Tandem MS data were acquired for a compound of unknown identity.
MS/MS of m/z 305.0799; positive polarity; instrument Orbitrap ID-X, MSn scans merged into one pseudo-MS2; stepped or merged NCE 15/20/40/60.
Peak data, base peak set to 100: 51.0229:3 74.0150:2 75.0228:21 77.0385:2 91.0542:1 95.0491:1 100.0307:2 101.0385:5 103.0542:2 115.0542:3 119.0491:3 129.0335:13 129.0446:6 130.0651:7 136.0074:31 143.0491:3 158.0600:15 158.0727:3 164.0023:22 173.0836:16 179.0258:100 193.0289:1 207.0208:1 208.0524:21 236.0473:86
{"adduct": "[M+H]+", "neutral_mass": "304.0727", "precursor_ion": "C14H14ClN4O2+", "fragments": "236.0473 C12H11ClNO2+; 179.0258 C10H8ClO+; 164.0023 C9H5ClO+", "diagnostic_ions": "77.0385 = phenyl", "formula": "C14H13ClN4O2", "rdbe": "10", "groups": "methoxy; benzene ring; furan; aryl chloride", "smiles": "COc1ccc(-c2ccc(CNn3cnnc3)o2)cc1Cl"}
